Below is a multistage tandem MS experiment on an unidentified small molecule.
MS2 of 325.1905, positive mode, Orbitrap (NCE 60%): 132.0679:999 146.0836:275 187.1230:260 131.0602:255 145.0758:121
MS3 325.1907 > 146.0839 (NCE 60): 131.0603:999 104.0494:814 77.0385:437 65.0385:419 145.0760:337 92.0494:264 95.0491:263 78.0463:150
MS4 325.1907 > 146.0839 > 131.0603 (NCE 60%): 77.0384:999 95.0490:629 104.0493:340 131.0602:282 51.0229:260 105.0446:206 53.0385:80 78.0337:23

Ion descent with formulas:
C20H25N2O2+ -(C11H15O2)-> C9H10N2+ -(CH3)-> C8H7N2+
Adduct	[M+H]+
Formula	C20H24N2O2
Name	2-[(4-methoxyphenoxy)methyl]-1-(2-methylbutyl)-1H-benzimidazole
Smiles	CCC(C)Cn1c(COc2ccc(OC)cc2)nc2ccccc21
